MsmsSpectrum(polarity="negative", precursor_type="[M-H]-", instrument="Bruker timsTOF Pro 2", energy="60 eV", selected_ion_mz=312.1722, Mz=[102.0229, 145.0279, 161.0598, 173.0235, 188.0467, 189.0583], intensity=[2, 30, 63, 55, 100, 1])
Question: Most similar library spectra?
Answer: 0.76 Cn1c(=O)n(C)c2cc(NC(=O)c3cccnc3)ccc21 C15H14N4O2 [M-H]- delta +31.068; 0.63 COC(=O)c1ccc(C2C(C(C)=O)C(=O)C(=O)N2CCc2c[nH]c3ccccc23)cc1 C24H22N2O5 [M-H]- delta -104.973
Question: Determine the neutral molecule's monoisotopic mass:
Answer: 313.1790
Question: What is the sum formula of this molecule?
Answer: C18H23N3O2
Question: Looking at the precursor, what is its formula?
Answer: C18H22N3O2-
Question: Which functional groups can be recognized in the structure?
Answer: amide; benzene ring; imidazole
Question: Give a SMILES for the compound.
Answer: Cn1c(=O)n(C)c2cc(NC(=O)CC3CC4CCC3C4)ccc21
